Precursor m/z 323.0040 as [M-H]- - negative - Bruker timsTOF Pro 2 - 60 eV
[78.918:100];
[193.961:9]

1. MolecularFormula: C13H13BrN2O3
2. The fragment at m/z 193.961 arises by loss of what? C5H7NO3
3. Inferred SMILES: COC(=O)CNC(=O)Cc1c[nH]c2cc(Br)ccc12
